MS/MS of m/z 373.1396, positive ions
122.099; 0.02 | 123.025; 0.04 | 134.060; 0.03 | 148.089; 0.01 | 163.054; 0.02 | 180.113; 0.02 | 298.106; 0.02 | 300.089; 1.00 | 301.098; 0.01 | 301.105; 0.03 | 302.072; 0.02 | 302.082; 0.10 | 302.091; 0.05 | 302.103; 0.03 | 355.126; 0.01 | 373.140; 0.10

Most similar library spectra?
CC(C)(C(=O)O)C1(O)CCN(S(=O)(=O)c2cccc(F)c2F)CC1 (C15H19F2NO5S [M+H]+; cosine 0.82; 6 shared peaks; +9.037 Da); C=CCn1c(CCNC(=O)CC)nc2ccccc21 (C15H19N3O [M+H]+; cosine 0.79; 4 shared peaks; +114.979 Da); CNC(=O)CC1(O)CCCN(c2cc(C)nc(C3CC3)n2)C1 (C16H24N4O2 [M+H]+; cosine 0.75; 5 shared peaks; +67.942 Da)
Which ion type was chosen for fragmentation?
[M+Na]+
Possible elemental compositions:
C17H23ClN4O2 (-1.6 ppm), C10H20ClFN10O (+2.8 ppm), C23H20F2O (+6.2 ppm), C17H22N2O6 (+7.4 ppm); 71 CHNOPSFCl formulas within 10 ppm
Deduce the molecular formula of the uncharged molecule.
C17H23ClN4O2
Which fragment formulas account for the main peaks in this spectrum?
302.103 C14H18ClN3NaO+, 302.082 C16H15ClN2O2+, 300.089 C16H15ClN3O+
Which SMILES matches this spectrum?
Clc1ccc2nc(CN3CCCC(O)(CC(=O)NC)C3)n(C)c2c1
Compound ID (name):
2-{1-[(6-chloro-1-methyl-1H-1,3-benzodiazol-2-yl)methyl]-3-hydroxypiperidin-3-yl}-N-methylacetamide
Instrument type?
Bruker timsTOF Pro 2
Which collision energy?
40 eV
Collision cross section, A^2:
190.0
